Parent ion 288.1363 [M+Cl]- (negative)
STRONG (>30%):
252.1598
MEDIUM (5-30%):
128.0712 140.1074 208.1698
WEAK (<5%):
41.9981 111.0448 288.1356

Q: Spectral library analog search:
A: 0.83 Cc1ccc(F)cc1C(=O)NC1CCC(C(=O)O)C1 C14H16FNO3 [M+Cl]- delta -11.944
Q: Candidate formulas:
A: C9H24ClN5O (-0.2 ppm), C8H24N5O2P (+0.5 ppm), C7H20FN7O2 (+2.6 ppm), C12H25F2NS (-2.7 ppm), C14H23NO3 (-3.5 ppm)
Q: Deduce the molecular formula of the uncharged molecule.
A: C14H23NO3
Q: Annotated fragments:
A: 252.1598 C14H22NO3-; 208.1698 C13H22NO-; 140.1074 C8H14NO-; 128.0712 C6H10NO2-
Q: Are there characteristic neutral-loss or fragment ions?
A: 41.9981 = cyanate
Q: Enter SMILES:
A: O=C(O)C1CCC(NC(=O)C2CCCCCC2)C1
Q: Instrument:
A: Orbitrap ID-X
Q: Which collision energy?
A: merged NCE 15/20/60
